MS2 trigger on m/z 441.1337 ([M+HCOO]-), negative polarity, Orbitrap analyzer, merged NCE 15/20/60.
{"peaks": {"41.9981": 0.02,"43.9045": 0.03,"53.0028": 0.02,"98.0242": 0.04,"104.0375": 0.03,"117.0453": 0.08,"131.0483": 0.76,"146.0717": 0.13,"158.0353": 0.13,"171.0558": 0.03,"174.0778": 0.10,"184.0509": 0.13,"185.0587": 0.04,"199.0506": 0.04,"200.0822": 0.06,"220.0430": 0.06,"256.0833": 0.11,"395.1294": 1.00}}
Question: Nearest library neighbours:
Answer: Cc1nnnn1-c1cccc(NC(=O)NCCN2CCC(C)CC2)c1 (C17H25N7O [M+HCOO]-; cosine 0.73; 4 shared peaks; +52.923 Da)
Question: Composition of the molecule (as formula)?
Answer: C19H20N6O2S
Question: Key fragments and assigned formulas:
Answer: 395.1294 C19H19N6O2S-; 256.0833 C12H10N5O2-; 220.0430 C11H10NO2S-
Question: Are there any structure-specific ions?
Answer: 41.9981 = cyanate
Question: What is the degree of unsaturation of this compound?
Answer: 13
Question: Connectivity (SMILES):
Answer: Cn1nnnc1-c1cccc(NC(=O)CCC(=O)N2CCc3sccc3C2)c1
